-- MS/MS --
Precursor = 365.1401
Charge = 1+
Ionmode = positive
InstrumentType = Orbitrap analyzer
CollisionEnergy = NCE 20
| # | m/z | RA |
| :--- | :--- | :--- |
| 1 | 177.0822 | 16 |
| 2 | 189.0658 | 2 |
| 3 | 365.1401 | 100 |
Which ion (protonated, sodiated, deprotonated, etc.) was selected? [M+H]+
Calc. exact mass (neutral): 364.1336
Formulas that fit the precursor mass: C12H27ClFN2O5P (-0.5 ppm), C20H17FN4O2 (-2.0 ppm), C15H26ClN2O4P (+2.6 ppm), C14H22ClF5N2O (-3.5 ppm), C17H26F2O2S2 (-3.9 ppm); 54 CHNOPSFCl formulas within 5 ppm
Composition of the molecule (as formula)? C20H17FN4O2
MS2 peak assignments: 177.0822 C10H10FN2+
Detected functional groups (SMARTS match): amide, lactam, benzene ring, pyrazole, aryl fluoride
Write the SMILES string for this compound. Fc1ccc(-c2cc(C(=O)Nc3ccc4c(c3)C(=O)NCC4)n(C)n2)cc1
